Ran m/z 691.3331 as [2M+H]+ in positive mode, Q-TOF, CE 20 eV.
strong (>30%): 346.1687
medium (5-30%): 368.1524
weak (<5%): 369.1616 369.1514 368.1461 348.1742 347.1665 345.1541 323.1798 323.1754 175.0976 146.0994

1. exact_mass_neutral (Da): 345.1623
2. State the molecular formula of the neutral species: C17H23N5OS
3. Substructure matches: urea; thioether; benzene ring
4. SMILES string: CSC1CCCCC1NC(=O)NCc1cccc(-n2cncn2)c1
